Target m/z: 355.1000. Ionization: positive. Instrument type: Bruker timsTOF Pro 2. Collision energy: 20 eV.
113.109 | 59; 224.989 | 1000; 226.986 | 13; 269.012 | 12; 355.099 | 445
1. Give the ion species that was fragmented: [M+H]+
2. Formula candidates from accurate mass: C15H19ClN4O2S (+2.8 ppm), C8H15F5N6O2S (+8.4 ppm), C9H15F5N4O5 (-10.0 ppm); 117 CHNOPSFCl formulas within 10 ppm
3. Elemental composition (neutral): C15H19ClN4O2S
4. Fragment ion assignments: 224.989 C9H6ClN2OS+; 113.109 C6H13N2+
5. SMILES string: Cn1cc(C(=O)N2CCN(CCO)CC2)c(-c2ccc(Cl)s2)n1
6. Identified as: 2-{4-[3-(5-chlorothiophen-2-yl)-1-methyl-1H-pyrazole-4-carbonyl]piperazin-1-yl}ethan-1-ol
